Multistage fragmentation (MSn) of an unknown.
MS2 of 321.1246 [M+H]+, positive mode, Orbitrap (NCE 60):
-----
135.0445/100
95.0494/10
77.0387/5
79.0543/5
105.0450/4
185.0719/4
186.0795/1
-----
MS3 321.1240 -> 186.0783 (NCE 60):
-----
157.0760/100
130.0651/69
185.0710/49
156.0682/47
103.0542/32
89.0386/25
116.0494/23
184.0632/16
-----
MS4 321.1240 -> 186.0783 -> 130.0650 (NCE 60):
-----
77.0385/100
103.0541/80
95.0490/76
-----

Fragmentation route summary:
C19H17N2O3+ -(C8H7O2)-> C11H10N2O+ -(C2H2NO)-> C9H8N+
Formula	C19H16N2O3
Class	Organoheterocyclic compounds > Isoquinolines and derivatives > Isoquinolones and derivatives
Smiles	COc1ccccc1C(=O)N1CCn2c1cc1ccccc1c2=O
